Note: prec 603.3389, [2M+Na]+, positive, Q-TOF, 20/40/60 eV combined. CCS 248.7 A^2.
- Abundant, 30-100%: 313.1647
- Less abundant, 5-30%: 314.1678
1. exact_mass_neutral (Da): 290.1743
2. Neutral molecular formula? C15H22N4O2
